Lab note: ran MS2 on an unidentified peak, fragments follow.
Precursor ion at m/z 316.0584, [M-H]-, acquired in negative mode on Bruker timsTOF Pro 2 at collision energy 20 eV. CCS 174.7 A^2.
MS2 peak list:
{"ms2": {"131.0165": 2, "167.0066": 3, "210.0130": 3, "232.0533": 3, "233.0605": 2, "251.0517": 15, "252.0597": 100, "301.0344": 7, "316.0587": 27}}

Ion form [M-H]-; neutral M computed as 316.0584 + 1.0073 = 317.0657.
Of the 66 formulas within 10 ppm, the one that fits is C14H17ClFNO2S (+1.3 ppm, RDBE 6).
Consistent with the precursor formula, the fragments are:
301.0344 C13H13ClFNO2S-, loss of a methyl radical (CH3)
252.0597 C13H12ClFNO-, loss of CH4OS
232.0533 C13H11ClNO-, loss of CH5FOS
210.0130 C10H6ClFNO-, loss of C4H10OS
Fragmentation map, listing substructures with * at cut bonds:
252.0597 *CC(C)C(=O)NC1CC1c1ccc(Cl)c(F)c1
232.0533 *CC(C)C(=O)NC1CC1c1ccc(Cl)c(*)c1
210.0130 *C(=O)NC1CC1c1ccc(Cl)c(F)c1
Answer: C14H17ClFNO2S, CC(CS(C)=O)C(=O)NC1CC1c1ccc(Cl)c(F)c1
